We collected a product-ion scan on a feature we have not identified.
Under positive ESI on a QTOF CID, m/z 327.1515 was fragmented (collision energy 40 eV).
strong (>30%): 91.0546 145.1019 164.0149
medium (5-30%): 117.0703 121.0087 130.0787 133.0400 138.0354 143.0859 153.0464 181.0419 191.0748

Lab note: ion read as [M+H]+, so M = 327.1515 - 1.0073 = 326.1442 Da.
formula_candidates=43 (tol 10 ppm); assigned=C19H19FN2O2; error=+3.6 ppm; rdbe=11
Proposed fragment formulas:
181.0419 C8H6FN2O2+, loss of C11H14
164.0149 C8H3FNO2+, loss of C11H17N
153.0464 C7H6FN2O+, loss of C12H14O
143.0859 C11H11+, loss of C8H9FN2O2
138.0354 C7H5FNO+, loss of C12H15NO
133.0400 C7H5N2O+, loss of C12H15FO
121.0087 C7H2FO+, loss of C12H18N2O
117.0703 C9H9+, loss of C10H11FN2O2
91.0546 C7H7+, loss of C12H13FN2O2; benzyl/tropylium
Answer: 5-(2-cyclopropyl-3-phenylpropanamido)-2-fluorobenzamide; C19H19FN2O2; NC(=O)c1cc(NC(=O)C(Cc2ccccc2)C2CC2)ccc1F
